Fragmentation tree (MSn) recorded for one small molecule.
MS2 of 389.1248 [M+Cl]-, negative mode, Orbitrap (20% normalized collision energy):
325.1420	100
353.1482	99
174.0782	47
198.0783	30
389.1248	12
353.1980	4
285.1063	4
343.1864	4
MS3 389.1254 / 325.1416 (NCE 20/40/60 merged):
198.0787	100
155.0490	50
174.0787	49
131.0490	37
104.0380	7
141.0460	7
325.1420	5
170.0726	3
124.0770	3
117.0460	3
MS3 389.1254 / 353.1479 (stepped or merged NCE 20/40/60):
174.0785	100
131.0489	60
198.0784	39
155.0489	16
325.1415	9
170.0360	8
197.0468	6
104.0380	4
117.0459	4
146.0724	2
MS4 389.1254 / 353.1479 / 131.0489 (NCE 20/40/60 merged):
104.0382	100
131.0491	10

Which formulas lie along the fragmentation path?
C16H18ClN8O2-, minus ClH gives C16H17N8O2-, minus C9H12N5O2 gives C7H5N3-
Best-fit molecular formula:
C16H18N8O2
What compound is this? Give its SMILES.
c1(NC(=O)c2cn(CC3(C)COC3)nn2)cccc(-c2nnnn2C)c1
